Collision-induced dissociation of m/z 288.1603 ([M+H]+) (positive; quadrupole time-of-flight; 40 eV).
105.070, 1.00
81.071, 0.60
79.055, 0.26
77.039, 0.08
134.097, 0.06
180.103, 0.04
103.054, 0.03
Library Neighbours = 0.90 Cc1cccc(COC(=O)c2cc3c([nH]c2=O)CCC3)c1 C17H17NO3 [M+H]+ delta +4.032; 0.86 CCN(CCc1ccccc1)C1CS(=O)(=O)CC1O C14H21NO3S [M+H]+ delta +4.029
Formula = C17H21NO3
Fragments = 134.097 C9H12N+, 105.070 C8H9+, 81.071 C6H9+, 79.055 C6H7+, 77.039 C6H5+
Rdbe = 8
Smiles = C1(C(=O)N(CCc2ccccc2)CC(=O)O)CC=CCC1
